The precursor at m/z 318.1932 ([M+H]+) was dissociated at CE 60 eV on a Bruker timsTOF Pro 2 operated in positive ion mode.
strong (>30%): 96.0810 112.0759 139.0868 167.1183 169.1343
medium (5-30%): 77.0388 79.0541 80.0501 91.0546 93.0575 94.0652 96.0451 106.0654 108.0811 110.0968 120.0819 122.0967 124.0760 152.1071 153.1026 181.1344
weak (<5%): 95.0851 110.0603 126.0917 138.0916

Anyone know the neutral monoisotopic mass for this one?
317.1852
Ion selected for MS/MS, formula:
C16H24N5O2+
Propose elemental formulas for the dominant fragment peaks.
169.1343 C9H17N2O+, 167.1183 C9H15N2O+, 139.0868 C7H11N2O+, 112.0759 C6H10NO+, 96.0810 C6H10N+
The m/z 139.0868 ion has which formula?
C7H11N2O+
The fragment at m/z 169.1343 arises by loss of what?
C7H7N3O
Neutral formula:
C16H23N5O2
Rings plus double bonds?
8
Key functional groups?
amide, lactam, piperidine
Annotation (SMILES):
CN1CCC2(CCN(C(=O)Cn3cc(C4CC4)nn3)CC2)C1=O
